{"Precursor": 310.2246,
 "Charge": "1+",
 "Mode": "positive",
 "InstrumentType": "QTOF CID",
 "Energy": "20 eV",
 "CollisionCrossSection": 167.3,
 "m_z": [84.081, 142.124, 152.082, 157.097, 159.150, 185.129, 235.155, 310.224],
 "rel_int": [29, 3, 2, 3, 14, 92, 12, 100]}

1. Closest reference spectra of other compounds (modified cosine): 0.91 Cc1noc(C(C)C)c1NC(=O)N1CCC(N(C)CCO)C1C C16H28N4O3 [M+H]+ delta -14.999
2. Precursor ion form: [M+H]+
3. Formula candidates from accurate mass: C12H28FN5O3 (-1.0 ppm), C13H32N3O3P (-2.6 ppm), C15H27N5O2 (+2.7 ppm), C10H28ClN9 (+5.5 ppm); 8 CHNOPSFCl formulas within 10 ppm
4. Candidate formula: C15H27N5O2
5. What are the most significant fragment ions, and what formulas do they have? 235.155 C12H19N4O+; 185.129 C9H17N2O2+; 159.150 C8H19N2O+; 142.124 C8H16NO+; 84.081 C5H10N+
6. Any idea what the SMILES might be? CC1C(N(C)CCO)CCN1C(=O)NCCc1cnn(C)c1
